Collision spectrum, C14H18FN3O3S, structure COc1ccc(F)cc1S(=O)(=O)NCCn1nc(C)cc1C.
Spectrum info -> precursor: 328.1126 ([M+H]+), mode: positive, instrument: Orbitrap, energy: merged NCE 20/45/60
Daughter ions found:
# s (above 30% of base peak)
97.044 [C6H6F+] 97.076 [C5H9N2+] 328.113 [C14H19FN3O3S+]
# m (5-30%)
113.039 [C6H6FO+] 123.035 141.034 189.002 [C7H6FO3S+] 207.012
